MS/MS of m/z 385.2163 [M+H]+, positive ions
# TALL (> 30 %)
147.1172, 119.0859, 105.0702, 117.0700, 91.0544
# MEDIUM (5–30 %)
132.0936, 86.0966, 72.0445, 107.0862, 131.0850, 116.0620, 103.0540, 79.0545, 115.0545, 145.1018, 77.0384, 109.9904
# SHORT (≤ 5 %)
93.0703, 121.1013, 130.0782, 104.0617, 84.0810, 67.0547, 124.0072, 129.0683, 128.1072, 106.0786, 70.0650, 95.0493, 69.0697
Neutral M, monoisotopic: 384.2083
Molecular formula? C19H32N2O4S
Which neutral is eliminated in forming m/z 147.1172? C8H18N2O4S
Name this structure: (2S)-N-(2-hydroxyethyl)-4-methyl-2-(2,3,4,5,6-pentamethylbenzenesulfonamido)pentanamide
Give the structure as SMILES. Cc1c(C)c(C)c(S(=O)(=O)NC(CC(C)C)C(=O)NCCO)c(C)c1C
MS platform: Bruker timsTOF Pro 2
Energy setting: 60 eV
Collision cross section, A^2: 193.5
